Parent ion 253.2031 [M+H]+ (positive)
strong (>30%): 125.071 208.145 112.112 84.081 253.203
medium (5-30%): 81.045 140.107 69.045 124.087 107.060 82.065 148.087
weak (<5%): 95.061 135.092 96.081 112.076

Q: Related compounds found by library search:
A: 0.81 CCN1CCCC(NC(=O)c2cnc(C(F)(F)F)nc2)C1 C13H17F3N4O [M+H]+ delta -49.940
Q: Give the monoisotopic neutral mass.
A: 252.1950
Q: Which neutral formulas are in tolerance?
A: C10H25FN4O2 (-1.3 ppm), C13H24N4O (+3.2 ppm)
Q: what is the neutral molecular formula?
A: C13H24N4O
Q: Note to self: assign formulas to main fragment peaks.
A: 208.145 C11H18N3O+, 140.107 C8H14NO+, 125.071 C6H9N2O+, 124.087 C6H10N3+, 112.112 C7H14N+, 84.081 C5H10N+, 81.045 C4H5N2+, 69.045 C3H5N2+
Q: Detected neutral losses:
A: C2H7N (dimethylamine or ethylamine) to 208.145
Q: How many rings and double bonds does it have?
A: 4
Q: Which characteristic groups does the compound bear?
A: alcohol, secondary amine, tertiary amine, pyrazole
Q: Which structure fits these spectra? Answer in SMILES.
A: CN(C)CC1(NCC(O)Cn2cccn2)CCC1
Q: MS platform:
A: Bruker timsTOF Pro 2
Q: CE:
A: stepped 20/40/60 eV
Q: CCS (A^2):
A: 156.9
